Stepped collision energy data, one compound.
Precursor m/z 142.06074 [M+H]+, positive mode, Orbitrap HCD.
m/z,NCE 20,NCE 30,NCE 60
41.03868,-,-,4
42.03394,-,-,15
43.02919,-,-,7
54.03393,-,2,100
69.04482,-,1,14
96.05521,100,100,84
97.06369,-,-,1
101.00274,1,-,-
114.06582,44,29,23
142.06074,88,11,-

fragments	114.06582 C4H8N3O+; 96.05521 C4H6N3+
formula	C5H7N3O2
smiles	Cn1ncnc1CC(=O)O
